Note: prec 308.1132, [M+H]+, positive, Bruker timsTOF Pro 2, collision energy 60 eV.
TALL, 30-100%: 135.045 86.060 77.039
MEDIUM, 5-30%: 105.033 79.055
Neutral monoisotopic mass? 307.1056
Main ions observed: 135.045 C8H7O2+, 86.060 C4H8NO+, 77.039 C6H5+
Identify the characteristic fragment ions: 135.045 = methylenedioxybenzyl or methoxybenzoyl; 77.039 = phenyl
Elemental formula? C15H17NO6
Identify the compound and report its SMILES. O=C(O)CC1COCCN1C(=O)Cc1ccc2c(c1)OCO2
